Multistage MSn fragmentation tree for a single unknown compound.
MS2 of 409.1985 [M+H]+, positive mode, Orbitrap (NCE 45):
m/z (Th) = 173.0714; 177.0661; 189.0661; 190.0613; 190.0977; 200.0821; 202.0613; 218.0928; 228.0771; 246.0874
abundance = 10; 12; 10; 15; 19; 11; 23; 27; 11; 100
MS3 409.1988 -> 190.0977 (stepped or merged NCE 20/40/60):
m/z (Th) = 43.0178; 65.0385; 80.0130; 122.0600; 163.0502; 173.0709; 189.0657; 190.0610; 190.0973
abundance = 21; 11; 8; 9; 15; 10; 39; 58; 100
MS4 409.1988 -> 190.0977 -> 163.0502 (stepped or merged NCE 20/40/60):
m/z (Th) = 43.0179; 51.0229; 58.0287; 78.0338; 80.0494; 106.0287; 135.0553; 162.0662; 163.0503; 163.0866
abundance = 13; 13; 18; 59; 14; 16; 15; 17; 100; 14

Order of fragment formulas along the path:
C21H25N6O3+ -(C11H13N3O2)-> C10H12N3O+
{"formula": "C21H24N6O3", "class": "Organoheterocyclic compounds > Diazinanes > Piperazines", "smiles": "Cc1oc2ncnc(N3CCOCC3)c2c1C(=O)N1CCN(c2ccccn2)CC1", "name": "4-{6-METHYL-5-[4-(PYRIDIN-2-YL)PIPERAZINE-1-CARBONYL]FURO[2,3-D]PYRIMIDIN-4-YL}MORPHOLINE"}
